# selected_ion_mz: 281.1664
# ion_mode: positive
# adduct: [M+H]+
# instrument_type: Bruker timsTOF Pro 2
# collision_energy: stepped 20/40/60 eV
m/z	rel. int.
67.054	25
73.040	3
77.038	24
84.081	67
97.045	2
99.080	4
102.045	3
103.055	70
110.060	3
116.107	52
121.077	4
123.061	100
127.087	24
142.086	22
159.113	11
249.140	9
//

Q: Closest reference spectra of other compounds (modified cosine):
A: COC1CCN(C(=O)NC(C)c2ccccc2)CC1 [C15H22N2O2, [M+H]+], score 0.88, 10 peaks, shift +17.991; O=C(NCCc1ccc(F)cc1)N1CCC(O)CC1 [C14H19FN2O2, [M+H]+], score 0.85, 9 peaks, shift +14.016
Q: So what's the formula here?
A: C15H21FN2O2
Q: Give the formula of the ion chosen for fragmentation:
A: C15H22FN2O2+
Q: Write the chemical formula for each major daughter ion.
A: 142.086 C7H12NO2+; 127.087 C6H11N2O+; 123.061 C8H8F+; 116.107 C6H14NO+; 103.055 C8H7+; 84.081 C5H10N+; 77.038 C6H5+; 67.054 C5H7+
Q: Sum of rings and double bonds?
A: 6
Q: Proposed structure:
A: COC1CC(CNC(=O)NC(C)c2ccc(F)cc2)C1
